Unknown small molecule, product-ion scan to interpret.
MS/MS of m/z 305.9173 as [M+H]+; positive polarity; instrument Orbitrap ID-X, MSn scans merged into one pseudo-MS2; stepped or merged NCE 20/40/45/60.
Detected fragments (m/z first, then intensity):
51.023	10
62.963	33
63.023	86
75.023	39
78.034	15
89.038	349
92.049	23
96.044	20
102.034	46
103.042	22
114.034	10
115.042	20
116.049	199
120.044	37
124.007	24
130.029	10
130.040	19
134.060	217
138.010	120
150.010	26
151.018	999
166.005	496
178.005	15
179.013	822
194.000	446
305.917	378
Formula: C9H5ClINO
Smiles: Oc1c(I)cc(Cl)c2cccnc12
Name: clioquinol
